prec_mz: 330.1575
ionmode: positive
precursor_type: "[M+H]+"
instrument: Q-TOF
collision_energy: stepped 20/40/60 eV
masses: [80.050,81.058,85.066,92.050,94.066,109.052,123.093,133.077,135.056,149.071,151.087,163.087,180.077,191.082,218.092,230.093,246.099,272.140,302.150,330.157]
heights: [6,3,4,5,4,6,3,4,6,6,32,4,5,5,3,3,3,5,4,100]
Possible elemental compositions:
C13H26ClF2N3S (-0.5 ppm), C16H19N5O3 (+4.4 ppm), C11H19F4N5O2 (+8.3 ppm); 40 CHNOPSFCl formulas within 10 ppm
Determine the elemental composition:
C16H19N5O3
Top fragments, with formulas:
151.087 C8H11N2O+; 149.071 C8H9N2O+; 80.050 C5H6N+
Candidate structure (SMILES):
Cc1cnc2c(c1)N(C(=O)c1cn(CC3(C)COC3)nn1)CCO2
Name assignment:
4-{7-methyl-1H,2H,3H-pyrido[2,3-b][1,4]oxazine-1-carbonyl}-1-[(3-methyloxetan-3-yl)methyl]-1H-1,2,3-triazole
